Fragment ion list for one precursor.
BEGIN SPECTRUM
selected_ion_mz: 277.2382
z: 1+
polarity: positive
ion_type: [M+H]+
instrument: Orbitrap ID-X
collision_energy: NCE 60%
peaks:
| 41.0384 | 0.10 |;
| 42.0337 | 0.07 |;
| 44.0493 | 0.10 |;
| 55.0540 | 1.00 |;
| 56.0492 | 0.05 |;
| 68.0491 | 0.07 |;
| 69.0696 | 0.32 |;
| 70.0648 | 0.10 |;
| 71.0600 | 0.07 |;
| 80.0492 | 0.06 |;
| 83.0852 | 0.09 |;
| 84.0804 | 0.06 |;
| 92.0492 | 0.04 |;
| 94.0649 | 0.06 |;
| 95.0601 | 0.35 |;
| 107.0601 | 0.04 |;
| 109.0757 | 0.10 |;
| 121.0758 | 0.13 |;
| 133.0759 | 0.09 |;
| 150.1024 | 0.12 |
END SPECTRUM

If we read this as [M+H]+, the neutral should be 277.2382 - 1.0073 = 276.2309 Da.
We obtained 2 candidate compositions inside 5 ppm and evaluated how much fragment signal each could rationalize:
C16H28N4 -1.7 ppm, 100%
C15H32O4 +3.1 ppm, 0%
The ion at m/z 95.0601 discriminates the candidates: C16H28N4 gives C5H7N2+, while C15H32O4 offers no subformula.
Since C16H28N4 explains more fragment intensity than any rival, it was chosen (-1.7 ppm, RDBE 5).
Main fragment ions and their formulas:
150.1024 C8H12N3+, loss of C8H17N
121.0758 C7H9N2+, loss of C9H20N2
109.0757 C6H9N2+, loss of C10H20N2
95.0601 C5H7N2+, loss of C11H22N2
70.0648 C4H8N+, loss of C12H21N3; pyrrolinium (proline/pyrrolidine immonium)
69.0696 C5H9+, loss of C11H20N4
55.0540 C4H7+, loss of C12H22N4
44.0493 C2H6N+, loss of C14H23N3
41.0384 C3H5+, loss of C13H24N4
Fragment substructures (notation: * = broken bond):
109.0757 *CC(*)c1cnn(C)c1
95.0601 *C(*)c1cnn(C)c1
55.0540 *CC(*)(C)C
Annotation: Cn1cc(C2CN(CCC(C)(C)C3CC3)CC2N)cn1, C16H28N4
